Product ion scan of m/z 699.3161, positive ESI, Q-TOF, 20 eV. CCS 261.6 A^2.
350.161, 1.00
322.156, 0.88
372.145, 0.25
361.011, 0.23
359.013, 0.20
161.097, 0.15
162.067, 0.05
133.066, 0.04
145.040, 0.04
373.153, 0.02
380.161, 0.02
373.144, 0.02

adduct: [2M+H]+
formula: C19H19N5O2
smiles: CCOc1ccc2c(c1)CN(C(=O)c1ccccc1-n1cnnn1)CC2
name: 7-ethoxy-2-[2-(1H-1,2,3,4-tetrazol-1-yl)benzoyl]-1,2,3,4-tetrahydroisoquinoline
